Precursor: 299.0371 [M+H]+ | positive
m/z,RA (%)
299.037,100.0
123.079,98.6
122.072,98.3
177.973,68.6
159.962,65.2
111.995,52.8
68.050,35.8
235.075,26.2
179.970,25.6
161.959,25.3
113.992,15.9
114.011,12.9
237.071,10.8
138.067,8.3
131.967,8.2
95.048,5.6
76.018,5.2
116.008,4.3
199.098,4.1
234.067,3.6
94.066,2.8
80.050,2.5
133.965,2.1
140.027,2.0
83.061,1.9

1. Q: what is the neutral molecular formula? C11H11ClN4O2S
2. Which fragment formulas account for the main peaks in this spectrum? 177.973 C5H5ClNO2S+, 159.962 C5H3ClNOS+, 122.072 C6H8N3+
3. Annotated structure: n1[nH]c(CS(=O)(=O)c2ncccc2Cl)nc1C1CC1
4. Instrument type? Bruker timsTOF Pro 2
5. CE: 20/40/60 eV combined
6. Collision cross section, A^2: 163.8
